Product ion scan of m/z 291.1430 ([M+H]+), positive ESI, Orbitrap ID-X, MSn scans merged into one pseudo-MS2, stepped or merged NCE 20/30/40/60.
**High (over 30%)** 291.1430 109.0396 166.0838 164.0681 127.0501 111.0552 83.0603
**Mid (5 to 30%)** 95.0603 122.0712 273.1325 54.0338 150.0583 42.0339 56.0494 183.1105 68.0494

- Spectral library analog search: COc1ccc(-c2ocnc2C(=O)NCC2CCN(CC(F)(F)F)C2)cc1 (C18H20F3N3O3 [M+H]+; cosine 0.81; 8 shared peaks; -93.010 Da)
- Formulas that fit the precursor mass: C12H17F3N4O (+1.0 ppm), C14H21ClF2N2 (-1.4 ppm), C8H19N8O2P (-3.9 ppm), C15H16F2N4 (+4.9 ppm); 11 CHNOPSFCl formulas within 5 ppm
- Candidate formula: C12H17F3N4O
- Assign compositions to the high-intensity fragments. 273.1325 C12H16F3N4+, 166.0838 C7H11F3N+, 164.0681 C7H9F3N+, 122.0712 C6H8N3+, 111.0552 C5H7N2O+, 109.0396 C5H5N2O+, 95.0603 C5H7N2+, 83.0603 C4H7N2+
- What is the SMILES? Cc1cc(C(=O)NCC2CCN(CC(F)(F)F)C2)n[nH]1
- Which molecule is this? 3-methyl-N-{[1-(2,2,2-trifluoroethyl)pyrrolidin-3-yl]methyl}-1H-pyrazole-5-carboxamide
